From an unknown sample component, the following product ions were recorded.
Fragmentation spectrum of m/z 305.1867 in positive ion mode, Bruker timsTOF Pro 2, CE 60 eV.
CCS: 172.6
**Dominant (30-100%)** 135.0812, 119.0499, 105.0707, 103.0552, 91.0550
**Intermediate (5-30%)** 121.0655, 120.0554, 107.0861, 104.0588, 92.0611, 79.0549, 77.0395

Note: [M+H]+ assumed; M = 305.1867 - 1.0073 = 304.1794 Da.
Only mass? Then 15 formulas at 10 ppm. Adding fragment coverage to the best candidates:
C17H24N2O3 +2.4 ppm, 89%
C15H21FN6 -5.8 ppm, 62%
C11H25N6O2P +5.8 ppm, 85%
C10H21FN8O2 +7.5 ppm, 55%
Best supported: C17H24N2O3, mass error +2.4 ppm, RDBE 7.
The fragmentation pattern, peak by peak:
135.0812 C9H11O+, loss of C8H14N2O2
119.0499 C8H7O+, loss of C9H18N2O2
105.0707 C8H9+, loss of C9H16N2O3
103.0552 C8H7+, loss of C9H18N2O3
91.0550 C7H7+, loss of C10H18N2O3; benzyl/tropylium
Likely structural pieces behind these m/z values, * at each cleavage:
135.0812 *C(=O)C(*)c1ccccc1C
105.0707 *C(*)c1ccccc1C
103.0552 *C(*)c1ccccc1C
91.0550 *c1ccccc1C
Compound: NC(=O)CC1CCCN(C(C(=O)OC)c2ccccc2C)C1; Formula: C17H24N2O3
